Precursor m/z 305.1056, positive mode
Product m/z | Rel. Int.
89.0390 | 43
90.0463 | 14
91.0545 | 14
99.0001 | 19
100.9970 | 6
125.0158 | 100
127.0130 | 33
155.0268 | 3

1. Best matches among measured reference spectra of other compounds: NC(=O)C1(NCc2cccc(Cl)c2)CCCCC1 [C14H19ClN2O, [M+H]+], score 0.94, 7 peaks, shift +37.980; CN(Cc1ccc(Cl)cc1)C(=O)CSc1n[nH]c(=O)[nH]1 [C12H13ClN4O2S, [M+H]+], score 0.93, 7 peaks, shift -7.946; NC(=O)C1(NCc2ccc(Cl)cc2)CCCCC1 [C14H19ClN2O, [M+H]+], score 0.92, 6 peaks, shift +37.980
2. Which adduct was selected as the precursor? [M+H]+
3. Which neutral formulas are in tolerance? C16H17ClN2O2 (+1.5 ppm), C14H13F5N2 (-5.1 ppm), C11H23ClFO4P (-7.7 ppm); 55 CHNOPSFCl formulas within 10 ppm
4. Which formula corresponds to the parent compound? C16H17ClN2O2
5. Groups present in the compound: amide, methoxy, aniline nitrogen, benzene ring, aryl chloride
6. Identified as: 4-{[(5-chloro-2-methoxyphenyl)methyl]amino}-2-methylbenzamide
7. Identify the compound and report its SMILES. COc1ccc(Cl)cc1CNc1ccc(C(N)=O)c(C)c1
8. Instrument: Bruker timsTOF Pro 2
9. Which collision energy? 60 eV
10. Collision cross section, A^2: 176.6
